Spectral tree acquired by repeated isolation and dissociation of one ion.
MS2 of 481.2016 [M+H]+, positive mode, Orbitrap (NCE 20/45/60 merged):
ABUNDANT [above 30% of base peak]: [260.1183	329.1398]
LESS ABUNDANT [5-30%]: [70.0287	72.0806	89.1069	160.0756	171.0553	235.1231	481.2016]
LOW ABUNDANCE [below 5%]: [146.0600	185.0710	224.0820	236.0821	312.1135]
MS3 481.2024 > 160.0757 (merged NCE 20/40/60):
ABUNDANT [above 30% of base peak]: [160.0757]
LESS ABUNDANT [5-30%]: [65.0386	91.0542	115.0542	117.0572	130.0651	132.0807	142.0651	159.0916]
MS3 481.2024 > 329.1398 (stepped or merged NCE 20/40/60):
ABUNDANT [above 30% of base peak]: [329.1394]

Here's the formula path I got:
C24H29N6O3S+ -(C4H12N2O2S)-> C20H17N4O+
{"formula": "C24H28N6O3S", "name": "Sulfatinib", "smiles": "Cc1cc2cc(Oc3ccnc(Nc4cccc(CS(=O)(=O)NCCN(C)C)c4)n3)ccc2[nH]1"}
